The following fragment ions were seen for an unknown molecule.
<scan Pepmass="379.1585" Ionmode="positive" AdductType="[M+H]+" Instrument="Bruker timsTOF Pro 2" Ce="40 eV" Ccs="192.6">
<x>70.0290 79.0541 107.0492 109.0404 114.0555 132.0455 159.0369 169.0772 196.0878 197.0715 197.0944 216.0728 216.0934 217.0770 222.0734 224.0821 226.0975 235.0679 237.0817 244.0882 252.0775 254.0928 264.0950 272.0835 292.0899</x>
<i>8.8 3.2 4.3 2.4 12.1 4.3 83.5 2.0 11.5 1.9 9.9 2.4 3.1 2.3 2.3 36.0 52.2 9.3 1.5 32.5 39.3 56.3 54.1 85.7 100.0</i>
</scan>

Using [M+H]+, the arithmetic 379.1585 - 1.0073 gives 378.1512 Da for M.
Of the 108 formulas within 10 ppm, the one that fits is C18H20F2N4O3 (+2.3 ppm, RDBE 10).
Subformula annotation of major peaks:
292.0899 C14H12F2N3O2+, loss of morpholine (C4H9NO)
272.0835 C14H11FN3O2+, loss of C4H10FNO
264.0950 C13H12F2N3O+, loss of C5H9NO2
254.0928 C14H12N3O2+, loss of C4H9F2NO
226.0975 C13H12N3O+, loss of C5H9F2NO2
224.0821 C13H10N3O+, loss of C5H11F2NO2
159.0369 C6H5F2N2O+, loss of C12H16N2O2
Structural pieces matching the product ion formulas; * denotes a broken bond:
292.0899 *C(=O)c1cc(NC(=O)c2cnn(C)c2C(F)F)ccc1C
264.0950 *c1cc(NC(=O)c2cnn(C)c2C(F)F)ccc1C
159.0369 *C(=O)c1cnn(C)c1C(F)F
Result: 5-(difluoromethyl)-1-methyl-N-[4-methyl-3-(morpholine-4-carbonyl)phenyl]-1H-pyrazole-4-carboxamide | C18H20F2N4O3 | Cc1ccc(NC(=O)c2cnn(C)c2C(F)F)cc1C(=O)N1CCOCC1
